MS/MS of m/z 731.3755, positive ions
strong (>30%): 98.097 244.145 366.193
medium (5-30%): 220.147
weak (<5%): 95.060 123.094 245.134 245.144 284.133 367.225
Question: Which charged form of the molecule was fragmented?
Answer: [2M+H]+
Question: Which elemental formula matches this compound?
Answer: C20H23N5O2
Question: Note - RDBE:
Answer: 12
Question: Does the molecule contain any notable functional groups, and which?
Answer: amide; benzene ring; pyrazole
Question: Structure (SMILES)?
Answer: Cn1cc(CC(=O)N2CCCCCC2c2noc(-c3ccccc3)n2)cn1
Question: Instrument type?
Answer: Bruker timsTOF Pro 2
Question: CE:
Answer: stepped 20/40/60 eV
Question: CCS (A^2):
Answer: 275.1
